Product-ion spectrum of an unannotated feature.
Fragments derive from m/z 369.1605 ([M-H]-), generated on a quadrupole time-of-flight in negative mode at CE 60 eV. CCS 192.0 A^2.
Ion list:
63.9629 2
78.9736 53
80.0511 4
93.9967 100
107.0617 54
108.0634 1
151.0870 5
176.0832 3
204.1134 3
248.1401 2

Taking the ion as [M-H]-, the neutral mass is 369.1605 + 1.0073 = 370.1678 Da.
There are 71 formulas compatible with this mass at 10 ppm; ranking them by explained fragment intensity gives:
C16H26N4O4S +0.8 ppm, 100%
C15H24FN6O2P -1.2 ppm, 99%
C10H27N8O3PS +3.6 ppm, 99%
C11H27ClN8O2S +3.1 ppm, 97%
Alternative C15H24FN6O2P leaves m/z 63.9629 unexplained; C16H26N4O4S annotates it as O2S-.
C16H26N4O4S is favoured by the fragmentation data (+0.8 ppm; RDBE 6).
Here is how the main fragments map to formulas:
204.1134 C11H14N3O-, loss of C5H11NO3S
176.0832 C9H10N3O-, loss of C7H15NO3S
151.0870 C8H11N2O-, loss of C8H14N2O3S
107.0617 C6H7N2-, loss of C10H18N2O4S
93.9967 CH4NO2S-, loss of C15H21N3O2
80.0511 C5H6N-, loss of C11H19N3O4S
78.9736 HNO2S-, loss of C16H24N3O2
Conclusion: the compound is CC1Cc2c(C(=O)N3CCN(S(C)(=O)=O)C(C)(C)C3)n[nH]c2C(C)O1, formula C16H26N4O4S.
